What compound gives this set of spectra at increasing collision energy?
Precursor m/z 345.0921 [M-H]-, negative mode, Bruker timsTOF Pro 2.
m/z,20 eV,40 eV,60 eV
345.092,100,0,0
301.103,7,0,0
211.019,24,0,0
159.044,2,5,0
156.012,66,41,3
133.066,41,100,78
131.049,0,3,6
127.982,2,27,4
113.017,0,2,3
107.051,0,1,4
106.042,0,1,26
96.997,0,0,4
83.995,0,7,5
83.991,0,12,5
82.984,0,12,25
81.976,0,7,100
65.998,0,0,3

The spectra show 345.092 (C17H17N2O4S-) as the strongest signal at low energy, with 81.976 (C3NS-) taking its place at high energy.
1. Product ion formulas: 156.012 C6H6NO2S-, 133.066 C9H9O-, 127.982 C4H2NO2S-, 106.042 C7H6O-, 83.991 C3H2NS-, 82.984 C3HNS-, 81.976 C3NS-
2. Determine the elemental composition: C17H18N2O4S
3. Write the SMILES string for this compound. CCOC(=O)c1csc(CNC(=O)C2CCOc3ccccc32)n1
